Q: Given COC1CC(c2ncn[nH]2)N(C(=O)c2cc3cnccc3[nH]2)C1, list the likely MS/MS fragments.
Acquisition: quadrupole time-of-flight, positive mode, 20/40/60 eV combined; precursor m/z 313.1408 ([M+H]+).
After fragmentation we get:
strong (>30%): 313.143 145.041 117.046
medium (5-30%): 169.109 90.035
CCS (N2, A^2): 175.3
